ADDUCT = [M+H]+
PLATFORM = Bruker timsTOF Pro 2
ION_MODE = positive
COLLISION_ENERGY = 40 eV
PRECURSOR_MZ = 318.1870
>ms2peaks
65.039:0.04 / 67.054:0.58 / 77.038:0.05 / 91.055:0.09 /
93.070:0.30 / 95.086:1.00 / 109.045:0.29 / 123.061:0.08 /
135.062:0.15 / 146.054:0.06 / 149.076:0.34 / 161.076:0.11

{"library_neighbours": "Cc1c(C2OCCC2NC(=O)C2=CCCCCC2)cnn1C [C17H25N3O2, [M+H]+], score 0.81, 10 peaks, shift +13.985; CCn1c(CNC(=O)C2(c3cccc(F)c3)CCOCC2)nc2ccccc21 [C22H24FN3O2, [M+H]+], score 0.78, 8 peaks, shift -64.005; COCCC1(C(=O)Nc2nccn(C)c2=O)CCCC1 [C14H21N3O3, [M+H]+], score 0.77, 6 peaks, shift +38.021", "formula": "C19H24FNO2", "fragments": "161.076 C11H10F+; 149.076 C10H10F+; 135.062 C9H8F+; 109.045 C7H6F+; 95.086 C7H11+; 93.070 C7H9+; 91.055 C7H7+; 67.054 C5H7+", "groups": "amide, benzene ring, aryl fluoride", "smiles": "O=C(NC(C1CC1)C1CC1)C1(c2cccc(F)c2)CCOCC1"}
